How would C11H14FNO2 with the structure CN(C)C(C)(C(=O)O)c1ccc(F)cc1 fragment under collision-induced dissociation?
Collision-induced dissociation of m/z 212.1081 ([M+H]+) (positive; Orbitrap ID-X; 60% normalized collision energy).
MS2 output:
mass: 43.018,46.065,91.054,97.045,101.039,119.050,121.045,139.056
rel. int.: 23,61,9,3,4,9,100,3
label: C2H3O+,C2H8N+,-,C6H6F+,C8H5+,C8H7O+,C8H6F+,C8H8FO+
